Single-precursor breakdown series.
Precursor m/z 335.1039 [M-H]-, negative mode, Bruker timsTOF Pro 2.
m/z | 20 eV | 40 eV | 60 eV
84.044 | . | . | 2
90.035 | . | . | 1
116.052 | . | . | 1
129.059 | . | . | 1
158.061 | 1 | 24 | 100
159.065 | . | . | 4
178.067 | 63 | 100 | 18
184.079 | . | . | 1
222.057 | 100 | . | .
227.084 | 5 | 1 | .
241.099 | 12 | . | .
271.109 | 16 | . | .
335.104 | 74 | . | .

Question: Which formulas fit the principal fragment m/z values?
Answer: 271.109 C15H15N2O3-, 241.099 C11H14FN2O3-, 178.067 C10H9FNO-, 158.061 C10H8NO-
Question: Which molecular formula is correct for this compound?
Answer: C16H17FN2O5
Question: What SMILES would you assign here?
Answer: O=C(O)C1COCCN1C(=O)c1cc(N2CCCC2=O)ccc1F
